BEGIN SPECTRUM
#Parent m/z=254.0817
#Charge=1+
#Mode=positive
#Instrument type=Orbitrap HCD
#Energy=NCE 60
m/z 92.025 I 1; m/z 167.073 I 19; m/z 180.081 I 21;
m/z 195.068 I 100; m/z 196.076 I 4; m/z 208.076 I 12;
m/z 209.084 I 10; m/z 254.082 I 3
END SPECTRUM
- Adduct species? [M+H]+
- What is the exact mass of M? 253.0739
- Losses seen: CH2O2 (formic acid (or H2O + CO)) to 208.076
- State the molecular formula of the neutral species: C15H11NO3
- IHD? 11
- Propose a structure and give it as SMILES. c12ccccc1n(CC(=O)O)c1ccccc1c2=O
- Common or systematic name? Cridanimod
